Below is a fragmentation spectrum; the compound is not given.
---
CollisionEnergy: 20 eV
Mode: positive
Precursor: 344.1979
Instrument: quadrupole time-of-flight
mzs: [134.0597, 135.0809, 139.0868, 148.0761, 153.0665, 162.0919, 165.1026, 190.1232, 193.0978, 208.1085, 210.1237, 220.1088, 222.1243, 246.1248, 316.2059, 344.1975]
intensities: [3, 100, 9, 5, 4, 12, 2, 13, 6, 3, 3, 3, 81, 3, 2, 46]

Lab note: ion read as [M+H]+, so M = 344.1979 - 1.0073 = 343.1906 Da.
Formula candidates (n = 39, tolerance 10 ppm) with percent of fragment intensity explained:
C19H25N3O3 +3.0 ppm, 98%
C14H26ClN7O +5.5 ppm, 98%
C13H26N7O2P +6.0 ppm, 98%
C12H22FN9O2 +7.5 ppm, 98%
Tie-break: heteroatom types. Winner C19H25N3O3 (+3.0 ppm, RDBE 9); runner-up C14H26ClN7O needs more element kinds.
Fragment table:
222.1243 C11H16N3O2+, loss of C8H10O
193.0978 C10H13N2O2+, loss of C9H13NO
190.1232 C12H16NO+, loss of C7H10N2O2
162.0919 C10H12NO+, loss of C9H14N2O2
135.0809 C9H11O+, loss of C10H15N3O2
Fragments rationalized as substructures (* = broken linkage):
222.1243 *CN(Cc1cc(=O)n(C)c(=O)n1C)C1CC1
190.1232 *N(Cc1ccc(C2CC2C)o1)C1CC1
162.0919 *CN(*)Cc1ccc(C2CC2C)o1
135.0809 *Cc1ccc(C2CC2C)o1
In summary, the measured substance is CC1CC1c1ccc(CN(Cc2cc(=O)n(C)c(=O)n2C)C2CC2)o1, of composition C19H25N3O3.
